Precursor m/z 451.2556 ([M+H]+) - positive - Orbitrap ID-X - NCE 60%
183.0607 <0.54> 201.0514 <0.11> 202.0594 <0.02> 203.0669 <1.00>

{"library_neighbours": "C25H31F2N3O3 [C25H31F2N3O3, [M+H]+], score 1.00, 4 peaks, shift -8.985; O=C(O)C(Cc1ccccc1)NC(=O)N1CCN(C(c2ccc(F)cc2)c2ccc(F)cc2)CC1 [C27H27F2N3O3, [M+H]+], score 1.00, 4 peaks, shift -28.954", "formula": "C28H32F2N2O", "fragments": "203.0669 C13H9F2+; 201.0514 C13H7F2+; 183.0607 C13H8F+", "class": "Diphenylmethanes", "smiles": "Fc1ccc(C(OCCN2CCN(CCCc3ccccc3)CC2)c2ccc(F)cc2)cc1", "name": "Vanoxerine"}
